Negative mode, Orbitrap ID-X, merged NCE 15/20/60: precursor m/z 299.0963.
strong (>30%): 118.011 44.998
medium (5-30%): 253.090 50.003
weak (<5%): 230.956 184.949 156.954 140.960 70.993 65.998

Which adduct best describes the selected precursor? [M+HCOO]-. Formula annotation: C11H12F2N4O. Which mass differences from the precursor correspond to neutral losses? CH2O2 (formic acid from the adduct) to 253.090. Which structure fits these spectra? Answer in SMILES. o1nc(CNc2cc(CC)ncn2)cc1C(F)F.
